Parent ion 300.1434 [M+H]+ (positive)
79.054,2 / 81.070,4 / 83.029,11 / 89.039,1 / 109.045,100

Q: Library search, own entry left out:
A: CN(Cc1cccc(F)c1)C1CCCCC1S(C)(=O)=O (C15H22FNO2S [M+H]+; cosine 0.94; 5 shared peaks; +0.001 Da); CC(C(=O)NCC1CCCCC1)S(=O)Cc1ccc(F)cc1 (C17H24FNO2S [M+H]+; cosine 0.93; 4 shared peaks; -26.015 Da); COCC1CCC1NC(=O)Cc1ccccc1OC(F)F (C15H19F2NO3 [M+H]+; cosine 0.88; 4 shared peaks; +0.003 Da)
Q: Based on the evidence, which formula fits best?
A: C15H22FNO2S
Q: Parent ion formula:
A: C15H23FNO2S+
Q: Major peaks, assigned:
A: 109.045 C7H6F+; 81.070 C6H9+
Q: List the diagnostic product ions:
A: 109.045 = fluorobenzyl
Q: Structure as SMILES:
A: CCC(NCC1CCS(=O)(=O)CC1)c1ccccc1F
Q: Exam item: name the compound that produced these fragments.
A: 4-({[1-(2-fluorophenyl)propyl]amino}methyl)-1lambda6-thiane-1,1-dione
Q: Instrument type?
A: Bruker timsTOF Pro 2
Q: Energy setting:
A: 60 eV
Q: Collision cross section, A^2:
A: 168.0
